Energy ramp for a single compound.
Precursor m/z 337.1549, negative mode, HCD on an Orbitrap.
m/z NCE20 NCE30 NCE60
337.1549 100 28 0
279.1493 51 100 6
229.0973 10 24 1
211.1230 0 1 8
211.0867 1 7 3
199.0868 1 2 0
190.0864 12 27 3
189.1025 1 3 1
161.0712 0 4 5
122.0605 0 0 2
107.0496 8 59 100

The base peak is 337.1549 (C20H21N2O3-) when the collision energy is low and 107.0496 (C7H7O-) when it is high.
1. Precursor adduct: [M-H]-
2. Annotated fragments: 279.1493 C18H19N2O-; 229.0973 C13H13N2O2-; 107.0496 C7H7O-
3. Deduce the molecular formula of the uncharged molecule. C20H22N2O3
4. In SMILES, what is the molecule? Cc1ccc(NC(=O)COc2ccccc2C)cc1NC(=O)C1CC1
5. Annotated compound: N-(2-methyl-5-{[(2-methylphenoxy)acetyl]amino}phenyl)cyclopropanecarboxamide
